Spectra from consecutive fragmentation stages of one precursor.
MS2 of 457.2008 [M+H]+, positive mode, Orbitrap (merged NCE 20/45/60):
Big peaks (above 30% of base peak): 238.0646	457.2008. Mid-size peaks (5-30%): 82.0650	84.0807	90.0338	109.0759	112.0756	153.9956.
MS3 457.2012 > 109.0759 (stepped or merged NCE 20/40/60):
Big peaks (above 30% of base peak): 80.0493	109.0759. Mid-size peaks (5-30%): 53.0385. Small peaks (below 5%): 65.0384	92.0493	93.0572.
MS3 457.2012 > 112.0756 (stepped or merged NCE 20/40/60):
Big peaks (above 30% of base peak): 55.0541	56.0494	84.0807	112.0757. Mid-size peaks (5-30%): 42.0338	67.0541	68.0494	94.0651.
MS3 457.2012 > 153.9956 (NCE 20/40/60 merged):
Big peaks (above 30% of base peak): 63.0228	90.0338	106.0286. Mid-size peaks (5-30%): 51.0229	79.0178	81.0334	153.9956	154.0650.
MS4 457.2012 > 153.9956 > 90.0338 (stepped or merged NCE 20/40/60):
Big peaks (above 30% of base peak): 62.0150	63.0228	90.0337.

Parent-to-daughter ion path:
C22H29N6O3S+ -(C16H20N4O3S)-> C6H9N2+
C22H29N6O3S+ -(C16H19N5O2S)-> C6H10NO+
C22H29N6O3S+ -(C16H25N5O)-> C6H4NO2S+ -(O2S)-> C6H4N+
Candidate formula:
C22H28N6O3S
Please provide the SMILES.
n1(C(C)CC)nnc2cc(S(=O)(=O)N3CCC(C(=O)NCc4cccnc4)CC3)ccc21
Exam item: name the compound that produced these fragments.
1-{[1-(BUTAN-2-YL)-1H-1,2,3-BENZOTRIAZOL-5-YL]SULFONYL}-N-[(PYRIDIN-3-YL)METHYL]PIPERIDINE-4-CARBOXAMIDE
